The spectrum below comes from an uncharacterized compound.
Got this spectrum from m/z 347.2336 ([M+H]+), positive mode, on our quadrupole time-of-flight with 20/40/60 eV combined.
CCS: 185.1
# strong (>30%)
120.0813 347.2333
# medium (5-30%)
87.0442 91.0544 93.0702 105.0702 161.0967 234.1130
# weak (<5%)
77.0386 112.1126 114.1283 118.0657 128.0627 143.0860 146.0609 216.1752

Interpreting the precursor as [M+H]+ gives M = 347.2336 - 1.0073, i.e. 346.2263 Da.
The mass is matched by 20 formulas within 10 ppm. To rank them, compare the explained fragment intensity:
C20H30N2O3 +2.0 ppm, 100%
C14H31N6O2P +4.9 ppm, 89%
C13H27FN8O2 +6.4 ppm, 89%
C16H26N8O +9.7 ppm, 80%
best_formula=C20H30N2O3 ppm_error=+2.0 rdbe=7
Sub-formulas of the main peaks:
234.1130 C13H16NO3+, loss of C7H15N
216.1752 C15H22N+, loss of C5H9NO3
146.0609 C9H8NO+, loss of C11H23NO2
120.0813 C8H10N+, loss of C12H21NO3
118.0657 C8H8N+, loss of C12H23NO3
105.0702 C8H9+, loss of C12H22N2O3
93.0702 C7H9+, loss of C13H22N2O3
91.0544 C7H7+, loss of C13H24N2O3; benzyl/tropylium
87.0442 C4H7O2+, loss of C16H24N2O
Proposed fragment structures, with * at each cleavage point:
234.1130 *Cc1ccccc1CNC(=O)C1COCCO1
216.1752 *Cc1ccccc1CN1CC(C)CC(C)C1
146.0609 *Cc1ccccc1CNC(*)=O
120.0813 *Cc1ccccc1CN*
Solution: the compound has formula C20H30N2O3 and SMILES CC1CC(C)CN(Cc2ccccc2CNC(=O)C2COCCO2)C1.
Be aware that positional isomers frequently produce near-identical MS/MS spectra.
